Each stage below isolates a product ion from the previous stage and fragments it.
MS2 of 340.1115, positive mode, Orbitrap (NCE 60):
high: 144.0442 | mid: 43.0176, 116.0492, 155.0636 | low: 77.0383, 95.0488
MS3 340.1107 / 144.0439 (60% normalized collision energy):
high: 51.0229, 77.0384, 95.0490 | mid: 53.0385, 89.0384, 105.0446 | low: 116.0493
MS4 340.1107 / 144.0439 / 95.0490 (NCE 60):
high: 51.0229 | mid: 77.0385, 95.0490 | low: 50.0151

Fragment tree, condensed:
C18H18N3O2S+, minus C9H12N2OS gives C9H6NO+
Question: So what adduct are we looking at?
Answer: [M+H]+
Question: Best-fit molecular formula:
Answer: C18H17N3O2S
Question: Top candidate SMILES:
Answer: Cc1onc(-c2ccccc2)c1C(=O)Nc1nc2c(s1)CCCC2
